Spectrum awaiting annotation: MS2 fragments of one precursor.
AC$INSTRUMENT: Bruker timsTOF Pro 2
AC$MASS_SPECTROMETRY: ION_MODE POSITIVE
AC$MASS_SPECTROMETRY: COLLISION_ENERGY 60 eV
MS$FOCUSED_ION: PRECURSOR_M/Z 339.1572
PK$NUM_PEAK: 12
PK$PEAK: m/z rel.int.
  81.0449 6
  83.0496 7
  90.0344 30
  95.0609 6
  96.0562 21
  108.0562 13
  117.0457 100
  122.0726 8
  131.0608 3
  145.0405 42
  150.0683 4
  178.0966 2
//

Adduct [M+H]+ -> M = 339.1572 - 1.0073 = 338.1499 Da
The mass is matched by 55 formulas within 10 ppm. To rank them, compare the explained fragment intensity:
C14H19FN6O3 -1.0 ppm, 100%
C17H18N6O2 +2.4 ppm, 100%
C12H19ClN10 +4.9 ppm, 100%
C16H22N2O6 +6.3 ppm, 100%
Fragment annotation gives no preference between C17H18N6O2 and C12H19ClN10; C17H18N6O2 is the formula (+2.4 ppm, RDBE 12).
The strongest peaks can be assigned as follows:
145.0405 C8H5N2O+, loss of C9H14N4O
122.0726 C6H8N3+, loss of C11H11N3O2
117.0457 C7H5N2+, loss of C10H14N4O2
108.0562 C5H6N3+, loss of C12H13N3O2
96.0562 C4H6N3+, loss of C13H13N3O2
Suggested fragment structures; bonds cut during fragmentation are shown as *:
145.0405 *C(=O)c1ccn2cncc2c1
122.0726 *CC(*)Nc1ccncn1
117.0457 *c1ccn2cncc2c1
108.0562 *C(*)Nc1ccncn1
What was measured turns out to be O=C(NC1CCOCC1Nc1ccncn1)c1ccn2cncc2c1, i.e. C17H18N6O2.
